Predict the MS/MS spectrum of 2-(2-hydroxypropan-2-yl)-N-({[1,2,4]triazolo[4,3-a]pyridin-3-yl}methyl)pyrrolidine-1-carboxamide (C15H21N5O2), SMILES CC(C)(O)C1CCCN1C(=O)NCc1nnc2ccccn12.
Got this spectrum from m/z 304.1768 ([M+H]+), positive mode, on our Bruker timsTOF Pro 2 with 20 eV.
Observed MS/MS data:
m/z = 112.1125, 130.1233, 132.0564, 149.0830, 175.0621, 286.1663, 304.1771
I(rel) = 35, 91, 12, 6, 100, 16, 24
Collision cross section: 173.2
